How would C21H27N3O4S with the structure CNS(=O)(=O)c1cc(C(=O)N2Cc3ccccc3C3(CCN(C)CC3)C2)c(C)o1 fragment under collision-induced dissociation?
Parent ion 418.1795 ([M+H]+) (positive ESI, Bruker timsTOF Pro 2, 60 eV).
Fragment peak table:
215.155 5, 204.014 7, 202.017 100, 186.128 3, 172.112 2
158.097 5, 157.092 3, 143.079 2, 142.078 3, 129.070 8
128.964 3, 128.062 3, 117.070 2, 115.054 2, 110.060 2
109.029 6, 97.029 13, 91.054 6
CCS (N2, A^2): 198.7
